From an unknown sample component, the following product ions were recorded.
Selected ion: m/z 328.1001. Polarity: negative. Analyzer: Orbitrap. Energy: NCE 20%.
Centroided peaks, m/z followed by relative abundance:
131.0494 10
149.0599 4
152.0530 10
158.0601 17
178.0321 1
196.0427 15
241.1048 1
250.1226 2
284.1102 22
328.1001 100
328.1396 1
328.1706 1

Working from [M-H]-: M = 328.1001 + 1.0073 = 329.1074 Da.
Filtering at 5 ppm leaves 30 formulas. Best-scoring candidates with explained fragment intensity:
C12H20N5O2PS -0.5 ppm, 70%
C11H16FN7O2S +1.1 ppm, 70%
C10H15N7O6 -3.1 ppm, 97%
C18H19NO3S -3.6 ppm, 100%
C9H21FN5O3PS -3.9 ppm, 86%
Best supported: C18H19NO3S, mass error -3.6 ppm, RDBE 10.
Product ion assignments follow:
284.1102 C17H18NOS-, loss of carbon dioxide (CO2)
196.0427 C9H10NO2S-, loss of C9H8O
152.0530 C8H10NS-, loss of C10H8O3
131.0494 C9H7O-, loss of C9H11NO2S
Match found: C18H19NO3S / c1(CCC(=O)Nc2sc3c(c2C(=O)O)CCCC3)ccccc1
